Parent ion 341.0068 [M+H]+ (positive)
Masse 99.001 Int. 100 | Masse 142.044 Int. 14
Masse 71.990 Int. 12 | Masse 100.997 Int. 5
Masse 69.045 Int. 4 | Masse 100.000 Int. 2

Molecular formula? C12H13BrN4OS
How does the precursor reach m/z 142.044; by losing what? C7H6BrNO
IHD? 8
Resolved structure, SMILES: Cc1nnc(N(C)CC(=O)Nc2ccccc2Br)s1
Compound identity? N-(2-bromophenyl)-2-[methyl(5-methyl-1,3,4-thiadiazol-2-yl)amino]acetamide
Instrument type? Bruker timsTOF Pro 2
CE: 60 eV
CCS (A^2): 166.7
